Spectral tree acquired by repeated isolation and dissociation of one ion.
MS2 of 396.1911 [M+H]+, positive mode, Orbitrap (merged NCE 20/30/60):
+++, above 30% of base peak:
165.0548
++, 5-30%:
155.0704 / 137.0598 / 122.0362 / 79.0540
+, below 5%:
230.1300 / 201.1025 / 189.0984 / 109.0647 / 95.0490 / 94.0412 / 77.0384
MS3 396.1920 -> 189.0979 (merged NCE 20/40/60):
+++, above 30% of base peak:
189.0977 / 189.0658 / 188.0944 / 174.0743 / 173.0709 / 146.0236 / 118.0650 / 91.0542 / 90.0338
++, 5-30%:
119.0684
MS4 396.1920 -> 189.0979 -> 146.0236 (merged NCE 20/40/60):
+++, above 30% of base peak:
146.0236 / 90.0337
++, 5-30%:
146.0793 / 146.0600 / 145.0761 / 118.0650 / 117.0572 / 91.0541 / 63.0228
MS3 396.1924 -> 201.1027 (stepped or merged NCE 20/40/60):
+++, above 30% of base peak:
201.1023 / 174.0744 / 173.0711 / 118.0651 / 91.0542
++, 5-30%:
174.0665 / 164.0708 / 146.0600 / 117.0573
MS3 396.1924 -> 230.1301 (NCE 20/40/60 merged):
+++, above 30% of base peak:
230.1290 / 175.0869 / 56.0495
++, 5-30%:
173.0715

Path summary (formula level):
C22H26N3O4+ -(C10H13NO3)-> C12H13N2O+
Candidate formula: C22H25N3O4. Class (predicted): Diazinanes / Piperazines. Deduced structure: COc1ccc(C(=O)N2CCN(c3ccc4c(c3)CCC(=O)N4)CC2)cc1OC. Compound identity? vesnarinone.
